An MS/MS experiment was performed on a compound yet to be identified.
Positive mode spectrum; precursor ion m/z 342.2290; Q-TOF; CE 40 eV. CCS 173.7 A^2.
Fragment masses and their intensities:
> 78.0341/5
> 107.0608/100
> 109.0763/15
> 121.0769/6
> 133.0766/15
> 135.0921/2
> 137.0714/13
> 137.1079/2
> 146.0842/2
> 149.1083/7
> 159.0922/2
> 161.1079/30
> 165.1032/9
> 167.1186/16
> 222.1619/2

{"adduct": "[M+H]+", "precursor_ion": "C19H28N5O+", "formula": "C19H27N5O", "groups": "secondary amine; aniline nitrogen; pyridine; piperidine; pyrazole", "smiles": "Cc1nn(C)cc1C1OCCC1NC1CCN(c2ccccn2)CC1"}
